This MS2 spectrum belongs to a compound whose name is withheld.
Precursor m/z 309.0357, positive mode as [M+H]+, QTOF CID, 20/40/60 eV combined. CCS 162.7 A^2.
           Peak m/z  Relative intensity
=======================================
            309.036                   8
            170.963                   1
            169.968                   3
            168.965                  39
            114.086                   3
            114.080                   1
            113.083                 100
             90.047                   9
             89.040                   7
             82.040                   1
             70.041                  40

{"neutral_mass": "308.0273", "fragments": "168.965 C7H6Br+; 113.083 C4H9N4+; 90.047 C7H6+; 89.040 C7H5+; 70.041 C2H4N3+", "formula": "C12H13BrN4O", "groups": "amide; benzene ring; aryl bromide", "smiles": "CN(Cc1nnc[nH]1)C(=O)Cc1cccc(Br)c1"}
